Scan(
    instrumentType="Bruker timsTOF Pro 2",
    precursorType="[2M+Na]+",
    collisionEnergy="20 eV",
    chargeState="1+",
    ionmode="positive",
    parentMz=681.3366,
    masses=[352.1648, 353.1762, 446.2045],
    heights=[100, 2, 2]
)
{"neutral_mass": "329.1739", "formula": "C18H23N3O3"}
